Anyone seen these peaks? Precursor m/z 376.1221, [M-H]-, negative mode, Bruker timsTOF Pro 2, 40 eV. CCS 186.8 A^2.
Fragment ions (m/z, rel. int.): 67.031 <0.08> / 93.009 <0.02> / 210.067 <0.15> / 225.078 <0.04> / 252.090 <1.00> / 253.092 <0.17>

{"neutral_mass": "377.1288", "precursor_ion": "C20H15FN5O2-", "fragments": "252.090 C13H10N5O-; 225.078 C12H9N4O-", "formula": "C20H16FN5O2", "rdbe": "15", "groups": "benzene ring, pyrazole, pyrimidine, aryl fluoride", "smiles": "O=c1[nH]c(N2CCOc3cccc(F)c3C2)nc2c1cnn2-c1ccccc1"}
